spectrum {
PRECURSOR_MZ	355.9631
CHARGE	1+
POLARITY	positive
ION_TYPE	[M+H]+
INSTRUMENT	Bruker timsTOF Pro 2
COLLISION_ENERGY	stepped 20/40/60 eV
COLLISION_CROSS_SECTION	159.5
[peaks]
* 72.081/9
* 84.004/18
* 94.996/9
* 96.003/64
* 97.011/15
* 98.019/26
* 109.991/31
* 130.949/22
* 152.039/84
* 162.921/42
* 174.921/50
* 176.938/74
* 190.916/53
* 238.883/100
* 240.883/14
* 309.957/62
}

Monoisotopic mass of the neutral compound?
354.9548
Ion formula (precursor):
C10H15BrNO4S2+
For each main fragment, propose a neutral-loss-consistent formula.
238.883 C5H4BrO2S2+, 176.938 C5H6BrS+, 152.039 C4H10NO3S+
Fragment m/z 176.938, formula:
C5H6BrS+
Loss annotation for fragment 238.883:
C5H11NO2
What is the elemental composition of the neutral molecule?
C10H14BrNO4S2
IHD?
4
Which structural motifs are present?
carboxylic acid; sulfonamide; thiophene; aryl bromide
Top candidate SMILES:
CCCN(CC(=O)O)S(=O)(=O)c1sc(C)cc1Br
